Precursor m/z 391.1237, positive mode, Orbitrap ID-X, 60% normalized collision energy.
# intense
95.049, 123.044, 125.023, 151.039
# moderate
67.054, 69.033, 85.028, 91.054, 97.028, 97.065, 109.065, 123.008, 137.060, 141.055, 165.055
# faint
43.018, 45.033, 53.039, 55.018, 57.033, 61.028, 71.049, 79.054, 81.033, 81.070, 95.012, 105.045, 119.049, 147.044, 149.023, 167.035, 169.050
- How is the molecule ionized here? [M+H]+
- what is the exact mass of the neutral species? 390.1162
- Precursor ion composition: C16H23O11+
- Label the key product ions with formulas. 151.039 C8H7O3+; 125.023 C6H5O3+; 95.049 C6H7O+
- Assignment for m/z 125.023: C6H5O3+
- Precursor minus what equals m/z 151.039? C8H16O8
- Chemical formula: C16H22O11
- Rings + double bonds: 6
- Compound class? Organic oxygen compounds > Organooxygen compounds
- Groups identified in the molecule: carboxylic acid, lactone, alcohol, glycoside
- What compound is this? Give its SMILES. CC1OC(=O)CC2C(C(=O)O)=COC(OC3OC(CO)C(O)C(O)C3O)C12
- Usual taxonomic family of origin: Oleaceae
